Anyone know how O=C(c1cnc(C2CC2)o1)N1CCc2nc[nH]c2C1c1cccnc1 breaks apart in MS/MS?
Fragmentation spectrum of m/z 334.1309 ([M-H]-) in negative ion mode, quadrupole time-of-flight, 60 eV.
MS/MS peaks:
- SMALL PEAKS: 117.0610 [C8H7N-] 141.0460 155.0513 169.0670 170.0641 170.0692 170.0730
- MID-SIZE PEAKS: 116.0502 143.0600
- BIG PEAKS: 168.0570
CCS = 181.9
